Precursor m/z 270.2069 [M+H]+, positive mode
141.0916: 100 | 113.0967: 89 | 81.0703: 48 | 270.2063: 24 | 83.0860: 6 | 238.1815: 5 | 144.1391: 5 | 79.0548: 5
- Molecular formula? C15H27NO3
- Assign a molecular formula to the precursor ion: C15H28NO3+
- Which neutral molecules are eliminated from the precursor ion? CH4O (methanol) to 238.1815
- Substructures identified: amide; methoxy
- Putative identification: 1-(2-methoxyethyl)-N-methyl-N-[(oxan-2-yl)methyl]cyclobutane-1-carboxamide
- Structure, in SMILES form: COCCC1(C(=O)N(C)CC2CCCCO2)CCC1
- Instrument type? Bruker timsTOF Pro 2
- Energy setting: 20 eV
- CCS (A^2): 160.2
